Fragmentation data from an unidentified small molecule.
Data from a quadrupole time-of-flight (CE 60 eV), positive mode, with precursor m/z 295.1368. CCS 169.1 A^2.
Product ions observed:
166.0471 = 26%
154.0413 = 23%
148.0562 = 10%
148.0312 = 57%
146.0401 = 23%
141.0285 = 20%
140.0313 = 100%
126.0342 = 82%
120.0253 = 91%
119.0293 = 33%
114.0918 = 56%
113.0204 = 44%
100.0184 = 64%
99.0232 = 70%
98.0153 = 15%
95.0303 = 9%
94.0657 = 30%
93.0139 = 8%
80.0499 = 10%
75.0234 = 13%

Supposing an [M+H]+ ion, M works out to 295.1368 - 1.0073 = 294.1295 Da.
The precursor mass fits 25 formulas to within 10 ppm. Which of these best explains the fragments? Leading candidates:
C14H16F2N4O +1.0 ppm, 98%
C9H14N10O2 -2.0 ppm, 68%
C17H15FN4 +4.9 ppm, 69%
C14H19FN4S -6.5 ppm, 66%
A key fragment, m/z 113.0204, matches C6H3F2+ derived from C14H16F2N4O and has no counterpart in C17H15FN4.
Record: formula C14H16F2N4O; mass accuracy +1.0 ppm; RDBE 8; chosen by fragment support.
Key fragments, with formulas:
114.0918 C6H12NO+, loss of C8H5F2N3
113.0204 C6H3F2+, loss of C8H14N4O
93.0139 C6H2F+, loss of C8H15FN4O
80.0499 C5H6N+, loss of C9H11F2N3O
75.0234 C6H3+, loss of C8H14F2N4O
Substructures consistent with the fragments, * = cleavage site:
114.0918 *CN1CCC(O)CC1
113.0204 *c1c(F)cccc1F
80.0499 *C1CCN(*)CC1
Which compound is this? 1-{[1-(2,6-difluorophenyl)-1H-1,2,3-triazol-4-yl]methyl}piperidin-4-ol, C14H16F2N4O, SMILES OC1CCN(Cc2cn(-c3c(F)cccc3F)nn2)CC1.
